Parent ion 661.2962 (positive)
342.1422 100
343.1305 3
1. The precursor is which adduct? [2M+Na]+
2. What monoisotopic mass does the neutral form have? 319.1532
3. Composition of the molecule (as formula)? C16H21N3O4
4. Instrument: Bruker timsTOF Pro 2
5. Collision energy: 20 eV
6. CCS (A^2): 239.8
